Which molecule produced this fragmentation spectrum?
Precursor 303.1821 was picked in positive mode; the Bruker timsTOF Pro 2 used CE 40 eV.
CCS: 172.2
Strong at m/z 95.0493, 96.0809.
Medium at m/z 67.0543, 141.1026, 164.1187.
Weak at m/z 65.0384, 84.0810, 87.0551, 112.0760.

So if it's [M+H]+, the molecule itself is 303.1821 - 1.0073 = 302.1748 Da.
Formula: C16H22N4O2, +1.8 ppm, RDBE 8 (one of 16 candidates at 10 ppm).
Can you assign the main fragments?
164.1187 C9H14N3+, loss of C7H9NO2
141.1026 C7H13N2O+, loss of C9H10N2O
96.0809 C6H10N+, loss of C10H13N3O2
95.0493 C6H7O+, loss of C10H16N4O
84.0810 C5H10N+, loss of C11H13N3O2
67.0543 C5H7+, loss of C11H16N4O2
Substructure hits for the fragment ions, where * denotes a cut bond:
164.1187 *CN1CCCC1Cn1cccn1
141.1026 *CC1CCCN1CC(=O)N*
96.0809 *CC1CCCN1C*
95.0493 *C(C)c1ccco1
The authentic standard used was N-[1-(furan-2-yl)ethyl]-2-{2-[(1H-pyrazol-1-yl)methyl]pyrrolidin-1-yl}acetamide, C16H22N4O2, SMILES CC(NC(=O)CN1CCCC1Cn1cccn1)c1ccco1.
The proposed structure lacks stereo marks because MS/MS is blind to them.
